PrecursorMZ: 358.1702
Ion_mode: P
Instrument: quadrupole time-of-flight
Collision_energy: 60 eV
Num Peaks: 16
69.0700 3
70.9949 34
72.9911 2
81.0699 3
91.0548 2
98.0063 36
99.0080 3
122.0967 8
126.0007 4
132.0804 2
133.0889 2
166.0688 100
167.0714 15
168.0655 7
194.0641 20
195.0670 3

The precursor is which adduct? [M+H]+. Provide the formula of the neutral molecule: C18H23N5OS. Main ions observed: 194.0641 C10H12NOS+; 166.0688 C9H12NS+; 126.0007 C5H4NOS+; 98.0063 C4H4NS+; 69.0700 C5H9+. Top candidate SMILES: Cc1nc(C2CCCC2)sc1C(=O)N1CCN(c2cccnn2)CC1.
